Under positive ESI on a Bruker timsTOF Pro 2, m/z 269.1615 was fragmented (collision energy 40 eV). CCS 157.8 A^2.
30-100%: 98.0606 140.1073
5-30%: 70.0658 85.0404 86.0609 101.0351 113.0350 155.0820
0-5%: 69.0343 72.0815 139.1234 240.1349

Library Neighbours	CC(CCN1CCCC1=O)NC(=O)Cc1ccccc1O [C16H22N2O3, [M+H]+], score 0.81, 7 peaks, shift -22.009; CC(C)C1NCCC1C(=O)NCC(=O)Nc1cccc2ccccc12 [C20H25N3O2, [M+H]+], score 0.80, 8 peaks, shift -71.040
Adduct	[M+H]+
Formula	C12H20N4O3
Fragments	155.0820 C7H11N2O2+, 140.1073 C8H14NO+, 101.0351 C3H5N2O2+, 98.0606 C5H8NO+, 85.0404 C3H5N2O+
Smiles	CC(CNC(=O)C1CNC(=O)N1)CN1CCCC1=O
